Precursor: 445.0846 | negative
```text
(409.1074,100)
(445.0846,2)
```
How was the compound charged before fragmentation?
[M+Cl]-
Neutral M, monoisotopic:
410.1146
Which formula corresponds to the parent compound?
C21H19ClN4O3
Predicted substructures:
amide, benzene ring, aryl chloride
Propose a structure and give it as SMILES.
CC(=O)Nc1cccc(C(C)=NNC(=O)c2c(-c3ccccc3Cl)noc2C)c1
Instrument:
Orbitrap ID-X
Which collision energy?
15% (normalized)
